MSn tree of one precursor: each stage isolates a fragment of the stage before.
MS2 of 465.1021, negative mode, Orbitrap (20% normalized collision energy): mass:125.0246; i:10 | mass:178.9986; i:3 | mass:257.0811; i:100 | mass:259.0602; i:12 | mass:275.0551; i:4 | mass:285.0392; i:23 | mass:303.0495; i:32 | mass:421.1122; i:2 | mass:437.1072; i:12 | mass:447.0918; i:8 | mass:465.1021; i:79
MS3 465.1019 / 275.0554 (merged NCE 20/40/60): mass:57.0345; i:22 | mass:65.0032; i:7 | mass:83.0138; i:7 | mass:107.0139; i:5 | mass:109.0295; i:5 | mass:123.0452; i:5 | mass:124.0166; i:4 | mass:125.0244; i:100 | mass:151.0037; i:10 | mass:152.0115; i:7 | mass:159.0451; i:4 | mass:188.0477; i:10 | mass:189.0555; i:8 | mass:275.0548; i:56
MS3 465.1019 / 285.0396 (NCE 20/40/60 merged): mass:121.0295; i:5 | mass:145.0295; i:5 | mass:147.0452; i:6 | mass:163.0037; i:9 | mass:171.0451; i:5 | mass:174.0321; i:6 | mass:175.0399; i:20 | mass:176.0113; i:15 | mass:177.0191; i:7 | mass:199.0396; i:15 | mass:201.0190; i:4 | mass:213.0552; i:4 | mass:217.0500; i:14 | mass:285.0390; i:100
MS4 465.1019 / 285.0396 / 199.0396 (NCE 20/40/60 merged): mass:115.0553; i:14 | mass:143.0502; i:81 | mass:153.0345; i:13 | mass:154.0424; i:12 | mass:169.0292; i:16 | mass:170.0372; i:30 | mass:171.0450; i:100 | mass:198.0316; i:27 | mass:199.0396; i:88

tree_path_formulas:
C21H21O12-, minus C7H10O6 gives C14H11O6-
C21H21O12-, minus C6H12O6 gives C15H9O6-, minus C3H2O3 gives C12H7O3-
{"adduct": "[M-H]-", "formula": "C21H22O12", "class": "Phenylpropanoids and polyketides > Flavonoids > Flavonoid glycosides", "smiles": "O=C1c2c(O)cc(O)cc2OC(c2ccc(O)c(OC3OC(CO)C(O)C(O)C3O)c2)C1O"}
